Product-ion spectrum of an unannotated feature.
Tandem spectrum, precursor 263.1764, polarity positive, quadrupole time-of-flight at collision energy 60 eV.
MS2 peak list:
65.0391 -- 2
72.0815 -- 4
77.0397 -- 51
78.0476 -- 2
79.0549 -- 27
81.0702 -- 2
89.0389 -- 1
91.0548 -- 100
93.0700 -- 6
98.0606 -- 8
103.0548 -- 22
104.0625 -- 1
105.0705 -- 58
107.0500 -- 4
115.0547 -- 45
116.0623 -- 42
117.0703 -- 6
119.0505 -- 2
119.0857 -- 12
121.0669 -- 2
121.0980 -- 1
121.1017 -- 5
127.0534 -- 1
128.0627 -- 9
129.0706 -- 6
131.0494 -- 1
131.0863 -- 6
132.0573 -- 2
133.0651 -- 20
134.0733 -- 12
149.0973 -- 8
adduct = [M+H]+
neutral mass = 262.1681
precursor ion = C15H23N2O2+
formula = C15H22N2O2
groups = phenol; urea; benzene ring; pyrrolidine
smiles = Cc1cc(CCNC(=O)N2CCCC2)cc(C)c1O
name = N-[2-(4-hydroxy-3,5-dimethylphenyl)ethyl]pyrrolidine-1-carboxamide
